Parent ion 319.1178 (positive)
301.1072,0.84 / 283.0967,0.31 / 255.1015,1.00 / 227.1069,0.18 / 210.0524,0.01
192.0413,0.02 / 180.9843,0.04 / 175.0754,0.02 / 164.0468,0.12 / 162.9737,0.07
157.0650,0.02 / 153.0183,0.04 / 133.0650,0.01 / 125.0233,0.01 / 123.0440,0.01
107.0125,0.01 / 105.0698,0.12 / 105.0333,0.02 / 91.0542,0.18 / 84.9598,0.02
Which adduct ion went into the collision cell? [M+H]+. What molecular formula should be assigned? C17H18O6. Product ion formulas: 301.1072 C17H17O5+, 283.0967 C17H15O4+, 255.1015 C16H15O3+, 227.1069 C15H15O2+, 164.0468 C9H8O3+, 153.0183 C7H5O4+, 105.0698 C8H9+, 91.0542 C7H7+. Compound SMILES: O=c1cc(CCc2ccccc2)oc2c1C(O)C(O)C(O)C2O. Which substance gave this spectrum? Agarotetrol. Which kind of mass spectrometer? Orbitrap ID-X. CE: NCE 30%.
